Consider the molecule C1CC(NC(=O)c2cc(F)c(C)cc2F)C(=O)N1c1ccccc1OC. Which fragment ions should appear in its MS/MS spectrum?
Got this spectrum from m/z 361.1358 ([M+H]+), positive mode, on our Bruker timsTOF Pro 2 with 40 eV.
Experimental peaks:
Large (over 30%):
162.092,155.031 [C8H5F2O+],136.076
Medium (5 to 30%):
190.087,147.069,130.066,127.036 [C7H5F2+],121.053 [C7H7NO+]
